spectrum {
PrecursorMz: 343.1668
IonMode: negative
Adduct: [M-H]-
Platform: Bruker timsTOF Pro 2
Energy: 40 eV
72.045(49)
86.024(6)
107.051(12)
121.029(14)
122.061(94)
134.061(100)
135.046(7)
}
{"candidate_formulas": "C19H24N2O4 (+1.4 ppm), C14H25ClN6O2 (+3.8 ppm), C18H29ClO4 (-4.0 ppm), C12H21FN8O3 (+5.8 ppm), C14H30F2N2OS2 (-7.8 ppm); 52 CHNOPSFCl formulas within 10 ppm", "formula": "C19H24N2O4", "fragments": "134.061 C8H8NO-, 122.061 C7H8NO-, 72.045 C3H6NO-", "groups": "amide; methoxy; benzene ring; pyridine", "name": "N-[(4,6-dimethyl-2-oxo-1,2-dihydropyridin-3-yl)methyl]-2-[(3-methoxyphenyl)methoxy]propanamide", "smiles": "COc1cccc(COC(C)C(=O)NCc2c(C)cc(C)[nH]c2=O)c1"}
